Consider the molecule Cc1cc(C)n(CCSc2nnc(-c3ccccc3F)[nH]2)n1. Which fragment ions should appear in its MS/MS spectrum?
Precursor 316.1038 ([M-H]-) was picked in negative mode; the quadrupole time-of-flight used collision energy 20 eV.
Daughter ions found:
MAJOR, over 30%: 194.0196 [C8H5FN3S-], 220.0354 [C10H7FN3S-], 316.1046 [C15H15FN5S-] | MODERATE, 5 to 30%: 95.0617 [C5H7N2-] | MINOR, up to 5%: 193.0110
Collision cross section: 177.4
